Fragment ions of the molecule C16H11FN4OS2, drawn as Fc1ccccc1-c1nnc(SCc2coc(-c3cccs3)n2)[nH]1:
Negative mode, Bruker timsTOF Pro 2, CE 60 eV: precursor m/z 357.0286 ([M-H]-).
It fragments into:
194.020 100 C8H5FN3S-
162.050 85
165.005 79
81.975 49 C3NS-
165.001 38 C6H3N3OS-
82.997 34
82.999 34
162.046 30 C8H5FN3-
82.995 26 C4H3S-
194.014 18
142.040 16 C8H4N3-
194.026 16
